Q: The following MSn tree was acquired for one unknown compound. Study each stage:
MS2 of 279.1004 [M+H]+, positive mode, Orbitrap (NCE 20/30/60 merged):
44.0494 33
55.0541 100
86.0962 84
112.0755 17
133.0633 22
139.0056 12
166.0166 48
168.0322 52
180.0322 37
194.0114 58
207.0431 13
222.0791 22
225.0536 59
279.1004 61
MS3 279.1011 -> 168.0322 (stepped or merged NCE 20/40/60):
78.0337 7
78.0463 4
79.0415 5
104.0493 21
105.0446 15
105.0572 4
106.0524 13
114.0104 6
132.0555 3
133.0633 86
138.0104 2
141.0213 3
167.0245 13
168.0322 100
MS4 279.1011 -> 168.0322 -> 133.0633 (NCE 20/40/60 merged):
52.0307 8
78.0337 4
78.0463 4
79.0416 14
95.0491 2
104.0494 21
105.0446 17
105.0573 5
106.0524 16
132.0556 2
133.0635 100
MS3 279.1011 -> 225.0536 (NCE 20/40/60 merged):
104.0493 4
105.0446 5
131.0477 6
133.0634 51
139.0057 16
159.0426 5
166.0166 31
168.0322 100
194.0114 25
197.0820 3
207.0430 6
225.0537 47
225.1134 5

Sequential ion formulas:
C13H16ClN4O+ -(C6H9NO)-> C7H7ClN3+ -(Cl)-> C7H7N3+
C13H16ClN4O+ -(C4H6)-> C9H10ClN4O+
formula	C13H15ClN4O
smiles	CN(CC1CC1)C(=O)Nc1ccc(Cl)c2cn[nH]c12
